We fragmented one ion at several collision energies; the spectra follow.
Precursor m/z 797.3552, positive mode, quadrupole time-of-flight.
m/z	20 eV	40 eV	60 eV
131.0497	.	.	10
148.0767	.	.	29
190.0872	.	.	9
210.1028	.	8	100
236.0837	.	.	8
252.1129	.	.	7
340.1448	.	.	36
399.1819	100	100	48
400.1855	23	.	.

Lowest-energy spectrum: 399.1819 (C24H23N4O2+) on top. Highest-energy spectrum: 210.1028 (C13H12N3+) on top.
By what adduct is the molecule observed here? [2M+H]+. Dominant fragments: 399.1819 C24H23N4O2+; 340.1448 C22H18N3O+; 210.1028 C13H12N3+; 148.0767 C9H10NO+. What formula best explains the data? C24H22N4O2. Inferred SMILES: CC(=O)NC(CC(=O)Nc1cccc(-c2nc3ccccc3[nH]2)c1)c1ccccc1.
